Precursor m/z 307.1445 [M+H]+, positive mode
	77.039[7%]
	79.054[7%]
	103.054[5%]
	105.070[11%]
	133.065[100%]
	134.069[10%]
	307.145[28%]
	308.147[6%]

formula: C19H18N2O2
precursor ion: C19H19N2O2+
fragments: 133.065 C9H9O+; 105.070 C8H9+; 103.054 C8H7+; 79.054 C6H7+; 77.039 C6H5+
diagnostic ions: 77.039 = phenyl
groups: benzene ring, pyrimidine
smiles: Cc1ccc2nc(CCc3ccc4c(c3)CCO4)[nH]c(=O)c2c1
instrument: Bruker timsTOF Pro 2
collision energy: stepped 20/40/60 eV
ccs: 172.0
